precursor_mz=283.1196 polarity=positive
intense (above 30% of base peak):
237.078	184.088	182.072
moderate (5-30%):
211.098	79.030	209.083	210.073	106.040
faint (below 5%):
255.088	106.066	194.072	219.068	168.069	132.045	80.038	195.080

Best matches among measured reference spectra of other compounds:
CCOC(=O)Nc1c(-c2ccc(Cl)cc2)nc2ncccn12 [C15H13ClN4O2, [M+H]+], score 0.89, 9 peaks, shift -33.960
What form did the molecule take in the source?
[M+H]+
Neutral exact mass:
282.1117
So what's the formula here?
C15H14N4O2
Precursor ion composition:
C15H15N4O2+
Mass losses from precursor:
C2H6O (ethanol) to 237.078
Candidate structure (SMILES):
CCOC(=O)Nc1c(-c2ccccc2)nc2ncccn12
MS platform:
Bruker timsTOF Pro 2
Energy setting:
40 eV
Collision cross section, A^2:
163.7
